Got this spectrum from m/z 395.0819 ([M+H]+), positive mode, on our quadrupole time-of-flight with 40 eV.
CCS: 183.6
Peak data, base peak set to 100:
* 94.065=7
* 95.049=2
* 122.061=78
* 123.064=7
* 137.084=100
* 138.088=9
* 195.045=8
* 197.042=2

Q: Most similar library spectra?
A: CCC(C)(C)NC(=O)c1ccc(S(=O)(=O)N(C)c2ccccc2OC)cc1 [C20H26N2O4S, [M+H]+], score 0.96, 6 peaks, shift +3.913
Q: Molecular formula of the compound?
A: C18H19ClN2O4S
Q: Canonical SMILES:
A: COc1ccccc1N(C)S(=O)(=O)c1ccc(Cl)c(C(=O)N2CCC2)c1
